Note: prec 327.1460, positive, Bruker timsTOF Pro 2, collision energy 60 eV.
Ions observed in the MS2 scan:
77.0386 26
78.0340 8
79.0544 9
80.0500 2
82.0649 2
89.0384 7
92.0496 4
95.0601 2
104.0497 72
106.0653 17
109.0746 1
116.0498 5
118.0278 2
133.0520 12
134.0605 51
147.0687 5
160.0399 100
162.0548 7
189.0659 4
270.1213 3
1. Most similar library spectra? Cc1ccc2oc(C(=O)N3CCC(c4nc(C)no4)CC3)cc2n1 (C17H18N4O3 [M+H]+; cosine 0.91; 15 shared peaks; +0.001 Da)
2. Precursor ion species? [M+H]+
3. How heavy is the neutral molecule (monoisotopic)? 326.1379
4. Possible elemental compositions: C17H18N4O3 (+2.6 ppm), C13H23FO8 (+3.2 ppm), C17H26O2S2 (+4.0 ppm); 45 CHNOPSFCl formulas within 10 ppm
5. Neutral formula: C17H18N4O3
6. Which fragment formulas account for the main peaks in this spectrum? 160.0399 C9H6NO2+; 134.0605 C8H8NO+; 104.0497 C7H6N+
7. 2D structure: Cc1ccc2oc(C(=O)N3CCCC(c4noc(C)n4)C3)cc2n1
